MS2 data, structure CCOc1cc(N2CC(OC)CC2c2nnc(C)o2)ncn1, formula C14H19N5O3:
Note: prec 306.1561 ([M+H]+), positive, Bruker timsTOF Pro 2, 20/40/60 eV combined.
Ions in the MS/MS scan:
MZ  rel. int.  assignment
306.157  100  C14H20N5O3+
278.126  2  C12H16N5O3+
222.125  27  C11H16N3O2+
194.093  59  C9H12N3O2+
190.098  5  C10H12N3O+
162.067  91  C8H8N3O+
135.056  8  C7H7N2O+
119.061  2  C7H7N2+
118.029  12  C7H4NO+
95.025  3  C4H3N2O+
92.050  3
71.025  2  C2H3N2O+
